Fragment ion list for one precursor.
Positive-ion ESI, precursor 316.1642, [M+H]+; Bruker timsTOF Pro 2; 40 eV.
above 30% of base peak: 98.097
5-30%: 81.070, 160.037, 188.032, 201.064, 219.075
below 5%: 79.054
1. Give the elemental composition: C15H20F3N3O
2. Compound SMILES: Cc1ncc(C(F)(F)F)cc1C(=O)N(C)C1CCCNCC1
